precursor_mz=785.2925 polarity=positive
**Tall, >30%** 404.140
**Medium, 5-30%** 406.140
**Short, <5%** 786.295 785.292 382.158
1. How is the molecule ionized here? [2M+Na]+
2. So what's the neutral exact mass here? 381.1511
3. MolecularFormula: C21H23N3O2S
4. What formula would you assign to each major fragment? 404.140 C21H23N3NaO2S+
5. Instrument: Bruker timsTOF Pro 2
6. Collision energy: stepped 20/40/60 eV
7. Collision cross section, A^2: 274.7
